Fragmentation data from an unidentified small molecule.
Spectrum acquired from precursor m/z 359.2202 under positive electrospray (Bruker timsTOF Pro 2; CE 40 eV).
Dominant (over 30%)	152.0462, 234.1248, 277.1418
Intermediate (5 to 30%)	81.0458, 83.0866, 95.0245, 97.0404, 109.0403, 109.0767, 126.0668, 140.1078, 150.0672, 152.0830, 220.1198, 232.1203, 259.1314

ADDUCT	[M+H]+
FORMULA	C18H26N6O2
SMILES	CCc1nn(C)cc1NC(=O)c1cnn(CC(=O)NC2CCCCC2)c1
NAME	1-[(cyclohexylcarbamoyl)methyl]-N-(3-ethyl-1-methyl-1H-pyrazol-4-yl)-1H-pyrazole-4-carboxamide
